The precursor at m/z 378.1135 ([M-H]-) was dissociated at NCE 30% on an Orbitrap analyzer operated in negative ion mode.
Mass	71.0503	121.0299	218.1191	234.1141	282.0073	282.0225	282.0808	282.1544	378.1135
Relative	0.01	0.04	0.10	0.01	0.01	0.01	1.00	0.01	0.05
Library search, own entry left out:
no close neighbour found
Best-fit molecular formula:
C17H21N3O5S
Determine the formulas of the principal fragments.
282.0808 C13H16NO4S-, 218.1191 C13H16NO2-
Double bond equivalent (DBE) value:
9
Contained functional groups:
amide; sulfonamide; benzene ring
SMILES:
Cc1cc(NS(=O)(=O)c2cccc(C(=O)N3CCOCC(C)C3)c2)no1
